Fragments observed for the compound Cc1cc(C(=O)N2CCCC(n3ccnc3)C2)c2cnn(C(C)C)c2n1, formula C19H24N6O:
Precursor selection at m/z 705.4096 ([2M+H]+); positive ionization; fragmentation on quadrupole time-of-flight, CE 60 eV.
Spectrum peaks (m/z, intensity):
174.1025 (5, C10H12N3+), 188.1192 (7), 202.0979 (98, C11H12N3O+), 243.1246 (20, C13H15N4O+), 285.1713 (100, C16H21N4O+), 353.2088 (40, C19H25N6O+)
